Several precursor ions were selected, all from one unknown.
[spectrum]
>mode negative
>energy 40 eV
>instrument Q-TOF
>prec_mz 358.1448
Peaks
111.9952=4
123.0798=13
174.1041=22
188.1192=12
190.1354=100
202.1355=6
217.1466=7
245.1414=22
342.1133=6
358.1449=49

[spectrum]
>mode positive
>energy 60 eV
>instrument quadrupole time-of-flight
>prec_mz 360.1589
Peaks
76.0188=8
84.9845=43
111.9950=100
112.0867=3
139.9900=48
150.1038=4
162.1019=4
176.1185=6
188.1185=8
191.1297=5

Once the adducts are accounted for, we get 359.1521 from 358.1448 as [M-H]-, 359.1516 from 360.1589 as [M+H]+.
Which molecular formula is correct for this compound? C18H22ClN5O
Interpreted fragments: from the [M+H]+ precursor, 188.1185 C11H14N3+; 176.1185 C10H14N3+; 139.9900 C6H3ClNO+; 111.9950 C5H3ClN+; 76.0188 C5H2N+
Suggested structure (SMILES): CC(C)c1n[nH]c(C2CN(C(=O)c3ccncc3Cl)CC2C2CC2)n1
